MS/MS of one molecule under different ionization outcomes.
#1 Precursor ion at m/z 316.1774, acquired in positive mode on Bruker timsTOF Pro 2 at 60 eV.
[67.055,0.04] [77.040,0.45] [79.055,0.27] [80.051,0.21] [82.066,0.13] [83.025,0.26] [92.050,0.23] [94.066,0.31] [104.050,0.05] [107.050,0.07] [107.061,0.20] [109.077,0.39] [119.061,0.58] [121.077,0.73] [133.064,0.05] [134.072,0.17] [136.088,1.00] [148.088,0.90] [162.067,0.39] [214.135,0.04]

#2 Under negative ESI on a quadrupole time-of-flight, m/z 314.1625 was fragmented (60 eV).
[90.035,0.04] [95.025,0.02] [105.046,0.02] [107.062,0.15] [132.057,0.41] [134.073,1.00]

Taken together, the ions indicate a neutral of 315.1701 from 316.1774 as [M+H]+, 315.1698 from 314.1625 as [M-H]-.
1. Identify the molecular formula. C16H21N5O2
2. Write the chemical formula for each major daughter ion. from the [M+H]+ precursor, 148.088 C8H10N3+; 136.088 C7H10N3+; 121.077 C7H9N2+; 119.061 C7H7N2+; 77.040 C6H5+
3. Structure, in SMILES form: C1C(c2nc(C)no2)CC(CNc2ncnc3c2CCC3)C1O
